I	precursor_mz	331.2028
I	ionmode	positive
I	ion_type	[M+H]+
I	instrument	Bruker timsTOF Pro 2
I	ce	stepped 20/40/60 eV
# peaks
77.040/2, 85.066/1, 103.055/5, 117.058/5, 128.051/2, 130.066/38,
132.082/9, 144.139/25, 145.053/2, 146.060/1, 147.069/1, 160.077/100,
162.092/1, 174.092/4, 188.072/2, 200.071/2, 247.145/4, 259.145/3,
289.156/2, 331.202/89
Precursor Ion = C19H27N2O3+
Fragments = 160.077 C10H10NO+; 144.139 C8H18NO+; 130.066 C9H8N+
Formula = C19H26N2O3
Groups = amide, methoxy, benzene ring, indole
Smiles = COc1cccc2[nH]cc(CC(=O)N(C(C)C)C3CCOCC3)c12
